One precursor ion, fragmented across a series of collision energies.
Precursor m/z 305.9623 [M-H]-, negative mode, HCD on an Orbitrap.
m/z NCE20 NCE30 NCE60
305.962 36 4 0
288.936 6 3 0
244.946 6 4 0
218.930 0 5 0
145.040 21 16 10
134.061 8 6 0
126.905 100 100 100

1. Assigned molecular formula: C9H10INO3
2. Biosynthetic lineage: Amino acids and Peptides; Small peptides; Aminoacids
3. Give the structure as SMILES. C(=O)(O)C(N)Cc1ccc(O)c(I)c1
4. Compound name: 3-Iodo-L-tyrosine
